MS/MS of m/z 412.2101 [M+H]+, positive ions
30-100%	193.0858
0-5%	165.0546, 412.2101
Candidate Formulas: C17H34FN3O3S2 (+0.6 ppm), C17H34NO8P (+1.5 ppm), C19H33Cl2F2N3 (+2.1 ppm), C19H30ClN5O3 (-2.2 ppm), C20H25N7O3 (+2.3 ppm); 41 CHNOPSFCl formulas within 5 ppm
Formula: C20H25N7O3
Precursor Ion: C20H26N7O3+
Fragments: 193.0858 C11H13O3+
Groups: amide; benzene ring; piperazine; pyrimidine
Smiles: CCOc1ccc(C(=O)N2CCN(c3ncnc4c3nnn4C)CC2)cc1OCC
Instrument: Orbitrap ID-X
Collision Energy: NCE 20%
